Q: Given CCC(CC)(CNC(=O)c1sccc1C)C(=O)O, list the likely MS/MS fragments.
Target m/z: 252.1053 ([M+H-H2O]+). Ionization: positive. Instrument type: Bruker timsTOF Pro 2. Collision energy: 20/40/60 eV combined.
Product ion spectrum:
97.0111:8 125.0062:100 224.1109:8
Collision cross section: 154.0
